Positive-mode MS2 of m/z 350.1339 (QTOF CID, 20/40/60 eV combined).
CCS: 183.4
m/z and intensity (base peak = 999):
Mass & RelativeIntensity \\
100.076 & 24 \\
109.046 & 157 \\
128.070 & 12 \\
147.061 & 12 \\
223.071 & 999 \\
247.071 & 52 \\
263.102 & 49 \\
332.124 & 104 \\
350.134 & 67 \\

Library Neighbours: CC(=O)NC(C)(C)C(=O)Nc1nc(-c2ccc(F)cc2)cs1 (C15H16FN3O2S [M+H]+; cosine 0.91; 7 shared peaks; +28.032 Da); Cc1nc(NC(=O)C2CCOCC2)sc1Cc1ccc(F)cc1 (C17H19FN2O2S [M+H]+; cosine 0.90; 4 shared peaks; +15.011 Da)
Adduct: [M+H]+
Candidate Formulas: C17H20FN3O2S (+1.7 ppm), C10H23ClF2N5O2P (+5.8 ppm), C12H23N5O3S2 (+6.9 ppm), C14H22Cl2FN5 (+8.6 ppm), C16H28ClNOS2 (-9.9 ppm); 78 CHNOPSFCl formulas within 10 ppm
Formula: C17H20FN3O2S
Fragments: 332.124 C17H19FN3OS+; 263.102 C14H16FN2S+; 247.071 C13H12FN2S+; 223.071 C11H12FN2S+; 109.046 C7H6F+
Diagnostic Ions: 109.046 = fluorobenzyl
Smiles: CC(=O)NC(C)(C)C(=O)Nc1nc(C)c(Cc2ccccc2F)s1
